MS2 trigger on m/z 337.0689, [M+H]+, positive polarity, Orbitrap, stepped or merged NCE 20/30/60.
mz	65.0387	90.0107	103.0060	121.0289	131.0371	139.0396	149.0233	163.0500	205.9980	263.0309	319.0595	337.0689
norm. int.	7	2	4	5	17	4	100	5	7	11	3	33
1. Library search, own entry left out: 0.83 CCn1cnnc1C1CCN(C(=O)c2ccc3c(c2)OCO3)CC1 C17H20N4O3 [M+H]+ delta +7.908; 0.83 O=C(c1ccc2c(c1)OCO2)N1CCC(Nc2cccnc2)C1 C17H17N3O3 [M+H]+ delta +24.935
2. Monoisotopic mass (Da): 336.0625
3. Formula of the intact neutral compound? C14H13ClN4O4
4. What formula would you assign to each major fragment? 149.0233 C8H5O3+, 131.0371 C5H8ClN2+, 65.0387 C5H5+
5. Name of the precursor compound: N'-(1,3-benzodioxol-5-ylcarbonyl)-4-chloro-1,3-dimethyl-1H-pyrazole-5-carbohydrazide
6. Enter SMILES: O1COc2cc(C(=O)NNC(=O)c3c(Cl)c(C)nn3C)ccc21
